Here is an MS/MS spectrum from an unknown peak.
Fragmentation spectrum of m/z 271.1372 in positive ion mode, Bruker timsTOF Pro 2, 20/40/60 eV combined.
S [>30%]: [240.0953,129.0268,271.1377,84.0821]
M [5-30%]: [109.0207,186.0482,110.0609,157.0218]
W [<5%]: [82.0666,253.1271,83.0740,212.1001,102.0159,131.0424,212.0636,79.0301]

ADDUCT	[M+H]+
FORMULA	C12H16F2N4O
NAME	1-[6-(difluoromethyl)pyrimidine-4-carbonyl]-N-methylpiperidin-3-amine
SMILES	CNC1CCCN(C(=O)c2cc(C(F)F)ncn2)C1
